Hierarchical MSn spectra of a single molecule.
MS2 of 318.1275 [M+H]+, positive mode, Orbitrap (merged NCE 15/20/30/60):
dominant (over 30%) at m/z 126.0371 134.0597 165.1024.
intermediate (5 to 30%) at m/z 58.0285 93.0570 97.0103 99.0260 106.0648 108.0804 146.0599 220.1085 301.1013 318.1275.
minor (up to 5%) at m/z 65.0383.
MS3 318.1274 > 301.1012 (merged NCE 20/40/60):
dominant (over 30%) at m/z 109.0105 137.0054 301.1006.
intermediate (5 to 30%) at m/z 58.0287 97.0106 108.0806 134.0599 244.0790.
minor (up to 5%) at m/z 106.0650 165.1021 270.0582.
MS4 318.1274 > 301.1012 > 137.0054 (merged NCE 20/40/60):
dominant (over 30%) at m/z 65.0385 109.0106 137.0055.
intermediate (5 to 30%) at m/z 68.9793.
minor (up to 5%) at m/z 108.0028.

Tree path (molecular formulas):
C16H20N3O2S+ -(H3N)-> C16H17N2O2S+ -(C9H12N2O)-> C7H5OS+
FORMULA: C16H19N3O2S
SMILES: CNC(=O)c1ccc(NC(=O)C(N)Cc2cccs2)c(C)c1
